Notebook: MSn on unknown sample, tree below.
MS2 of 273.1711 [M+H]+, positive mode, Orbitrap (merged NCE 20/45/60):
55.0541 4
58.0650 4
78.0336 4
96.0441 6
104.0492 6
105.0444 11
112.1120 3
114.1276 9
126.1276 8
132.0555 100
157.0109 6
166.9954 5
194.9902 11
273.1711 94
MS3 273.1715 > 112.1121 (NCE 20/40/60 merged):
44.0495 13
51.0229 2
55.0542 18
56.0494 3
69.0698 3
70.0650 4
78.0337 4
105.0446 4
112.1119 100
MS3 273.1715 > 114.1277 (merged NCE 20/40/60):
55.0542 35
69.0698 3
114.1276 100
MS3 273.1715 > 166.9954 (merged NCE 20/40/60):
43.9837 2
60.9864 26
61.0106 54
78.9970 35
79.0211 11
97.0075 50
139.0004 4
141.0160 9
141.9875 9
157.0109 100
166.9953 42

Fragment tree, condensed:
C15H21N4O+ -(C8H7N3O)-> C7H14N+
C15H21N4O+ -(C8H5N3O)-> C7H16N+
FORMULA	C15H20N4O
SMILES	O=C(Cn1ncc2cccnc21)N1CCCCCCC1
